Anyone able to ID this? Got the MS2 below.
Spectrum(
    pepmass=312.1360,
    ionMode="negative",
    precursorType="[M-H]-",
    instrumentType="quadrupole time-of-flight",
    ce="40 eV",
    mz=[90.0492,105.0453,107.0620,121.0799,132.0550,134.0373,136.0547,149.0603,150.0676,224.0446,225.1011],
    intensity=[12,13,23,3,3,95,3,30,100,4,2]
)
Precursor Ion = C17H18N3O3-
Fragments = 150.0676 C7H8N3O-; 134.0373 C6H4N3O-; 107.0620 C6H7N2-; 105.0453 C6H5N2-; 90.0492 C7H6-
Formula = C17H19N3O3
Rdbe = 10
Smiles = COC(=O)c1cccc(CCNC(=O)c2n[nH]c3c2CCC3)c1
